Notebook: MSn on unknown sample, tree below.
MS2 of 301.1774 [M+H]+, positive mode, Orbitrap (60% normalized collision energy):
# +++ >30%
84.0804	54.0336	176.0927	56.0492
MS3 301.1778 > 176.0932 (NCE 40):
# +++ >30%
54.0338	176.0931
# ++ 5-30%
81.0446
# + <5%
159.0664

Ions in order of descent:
C15H21N6O+ -(C7H11NO)-> C8H10N5+
FORMULA	C15H20N6O
SMILES	CC(=O)N1CCC(Nc2ccc3nnc(C4CC4)n3n2)CC1
